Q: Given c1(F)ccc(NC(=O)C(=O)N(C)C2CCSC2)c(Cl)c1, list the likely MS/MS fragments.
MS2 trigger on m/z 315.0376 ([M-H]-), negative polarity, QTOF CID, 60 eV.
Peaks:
#,mass,Rel. Int.,Annotation
1,86.0022,4,C6N-
2,88.0219,9,C3H6NS-
3,108.0246,10,C6H3FN-
4,113.9972,39,
5,134.0020,2,
6,144.0001,12,
7,149.9749,100,C7HClNO-
8,169.9785,4,
9,169.9848,10,
